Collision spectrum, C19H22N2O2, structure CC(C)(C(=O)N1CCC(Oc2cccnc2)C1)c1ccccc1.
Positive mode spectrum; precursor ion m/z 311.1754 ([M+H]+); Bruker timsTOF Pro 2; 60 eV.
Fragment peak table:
dominant, above 30% of base peak at m/z 96.0450,91.0547.
intermediate, 5-30% at m/z 119.0860,110.0968.
minor, below 5% at m/z 79.0543,78.0342,70.0651.
CCS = 173.7
